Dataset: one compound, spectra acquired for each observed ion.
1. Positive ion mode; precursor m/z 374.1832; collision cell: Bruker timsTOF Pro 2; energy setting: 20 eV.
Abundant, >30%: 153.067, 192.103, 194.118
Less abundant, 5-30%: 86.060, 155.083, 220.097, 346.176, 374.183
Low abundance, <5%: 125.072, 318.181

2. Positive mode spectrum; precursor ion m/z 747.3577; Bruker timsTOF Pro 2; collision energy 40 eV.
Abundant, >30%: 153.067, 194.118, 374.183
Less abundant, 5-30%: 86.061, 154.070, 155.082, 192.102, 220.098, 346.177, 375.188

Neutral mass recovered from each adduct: 373.1759 from 374.1832 as [M+H]+; 373.1752 from 747.3577 as [2M+H]+.
Chemical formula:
C18H23N5O4
Which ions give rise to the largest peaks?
from the [M+H]+ precursor, 220.097 C12H14NO3+, 194.118 C11H16NO2+, 192.103 C11H14NO2+, 86.060 C4H8NO+
Which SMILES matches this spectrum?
COc1cc2c(cc1OC)CN(C(=O)c1cn(CC(=O)N(C)C)nn1)CC2
